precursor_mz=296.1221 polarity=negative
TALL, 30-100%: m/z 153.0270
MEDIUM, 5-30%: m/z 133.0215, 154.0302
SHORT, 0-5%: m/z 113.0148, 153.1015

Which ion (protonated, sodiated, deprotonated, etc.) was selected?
[M-H]-
Neutral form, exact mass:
297.1289
Suggest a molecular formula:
C14H17F2N3O2
Which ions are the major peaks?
153.0270 C7H3F2N2-; 113.0148 C7HN2-
Compound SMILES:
CCONC(=O)C(C(C)C)n1cnc2cc(F)c(F)cc21
Instrument:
Bruker timsTOF Pro 2
CE:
40 eV
CCS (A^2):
167.7
